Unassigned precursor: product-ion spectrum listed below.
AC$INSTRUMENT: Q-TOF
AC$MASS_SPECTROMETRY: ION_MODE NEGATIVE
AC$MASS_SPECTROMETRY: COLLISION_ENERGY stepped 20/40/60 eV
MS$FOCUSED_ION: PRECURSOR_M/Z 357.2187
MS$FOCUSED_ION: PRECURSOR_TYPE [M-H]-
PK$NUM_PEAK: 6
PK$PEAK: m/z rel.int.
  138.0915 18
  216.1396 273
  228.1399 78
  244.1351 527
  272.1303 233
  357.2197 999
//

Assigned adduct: [M-H]-. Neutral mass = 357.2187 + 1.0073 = 358.2260 Da.
Searched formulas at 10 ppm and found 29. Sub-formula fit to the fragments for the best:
C12H32FN6O3P +0.6 ppm, 98%
C21H30N2O3 +0.9 ppm, 98%
C14H30N8OS -1.0 ppm, 93%
C11H28F2N8O3 +2.0 ppm, 100%
C14H27FN8O2 +5.2 ppm, 79%
Fragment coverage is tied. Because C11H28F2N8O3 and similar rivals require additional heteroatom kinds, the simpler C21H30N2O3 is chosen (+0.9 ppm; RDBE 8).
Annotated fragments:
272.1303 C16H18NO3-, loss of piperidine (C5H11N)
244.1351 C15H18NO2-, loss of C6H11NO
228.1399 C15H18NO-, loss of C6H11NO2
216.1396 C14H18NO-, loss of C7H11NO2
Which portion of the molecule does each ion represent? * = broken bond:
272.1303 *C(=O)C(c1ccccc1)N1CCCC(CCC(=O)O)C1
244.1351 *C(c1ccccc1)N1CCCC(CCC(=O)O)C1
216.1396 *CC1CCCN(C(C(*)=O)c2ccccc2)C1
The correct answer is 3-{1-[2-oxo-1-phenyl-2-(piperidin-1-yl)ethyl]piperidin-3-yl}propanoic acid, C21H30N2O3, SMILES O=C(O)CCC1CCCN(C(C(=O)N2CCCCC2)c2ccccc2)C1.
Note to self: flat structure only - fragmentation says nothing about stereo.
